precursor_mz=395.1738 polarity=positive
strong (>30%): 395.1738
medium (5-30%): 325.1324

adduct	[M+H]+
candidate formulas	C18H26N4O4S (-2.4 ppm), C14H22N10O2S (+4.4 ppm), C10H27FN6O7S (+4.9 ppm); 58 CHNOPSFCl formulas within 5 ppm
formula	C18H26N4O4S
fragments	325.1324 C14H21N4O3S+
groups	amide; sulfone; tertiary amine; pyridine; piperazine
smiles	CC(C)C(=O)Nc1cc(C(=O)N2CCN(C3CCS(=O)(=O)C3)CC2)ccn1
instrument	Orbitrap ID-X
collision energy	20% (normalized)
